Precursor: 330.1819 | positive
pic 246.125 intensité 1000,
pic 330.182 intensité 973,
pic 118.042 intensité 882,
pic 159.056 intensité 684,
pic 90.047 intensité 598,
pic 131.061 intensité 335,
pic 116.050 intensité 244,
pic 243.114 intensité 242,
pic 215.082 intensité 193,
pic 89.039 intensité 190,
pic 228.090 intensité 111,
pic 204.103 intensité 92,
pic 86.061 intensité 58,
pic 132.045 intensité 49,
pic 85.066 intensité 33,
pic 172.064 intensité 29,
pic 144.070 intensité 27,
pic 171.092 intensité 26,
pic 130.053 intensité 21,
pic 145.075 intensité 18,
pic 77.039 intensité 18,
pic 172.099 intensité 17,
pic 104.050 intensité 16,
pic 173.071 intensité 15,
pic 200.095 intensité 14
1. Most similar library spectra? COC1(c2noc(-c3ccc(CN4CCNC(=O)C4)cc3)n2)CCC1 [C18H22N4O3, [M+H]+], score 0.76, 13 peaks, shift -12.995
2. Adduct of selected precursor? [M+H]+
3. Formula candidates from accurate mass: C11H23N9OS (0.0 ppm), C18H23N3O3 (+2.1 ppm), C12H24N7O2P (+5.2 ppm); 35 CHNOPSFCl formulas within 10 ppm
4. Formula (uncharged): C18H23N3O3
5. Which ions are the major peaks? 246.125 C13H16N3O2+, 159.056 C9H7N2O+, 131.061 C8H7N2+, 116.050 C8H6N+, 90.047 C7H6+
6. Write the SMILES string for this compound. COC1(c2noc(-c3ccc(CN4CCOCC4)cc3)n2)CCC1
7. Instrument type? Bruker timsTOF Pro 2
8. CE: 20/40/60 eV combined
9. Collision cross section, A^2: 193.1
